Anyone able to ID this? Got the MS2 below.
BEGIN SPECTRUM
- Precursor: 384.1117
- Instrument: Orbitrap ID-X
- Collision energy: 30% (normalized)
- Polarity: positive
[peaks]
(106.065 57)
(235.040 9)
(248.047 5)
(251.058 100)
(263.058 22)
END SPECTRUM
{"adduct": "[M+H]+", "formula": "C20H18ClN3O3", "smiles": "COc1ccc(-c2ccc(C=NNC(=O)CNc3ccccc3)o2)cc1Cl"}
